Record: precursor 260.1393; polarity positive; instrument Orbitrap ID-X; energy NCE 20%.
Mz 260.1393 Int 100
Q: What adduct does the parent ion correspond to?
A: [M+H]+
Q: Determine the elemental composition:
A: C14H17N3O2
Q: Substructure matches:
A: methoxy; pyridine
Q: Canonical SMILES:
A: n1oc(C(C)(C)C2CC2)nc1-c1ccnc(OC)c1
Q: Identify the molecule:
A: 4-[5-(2-cyclopropylpropan-2-yl)-1,2,4-oxadiazol-3-yl]-2-methoxypyridine
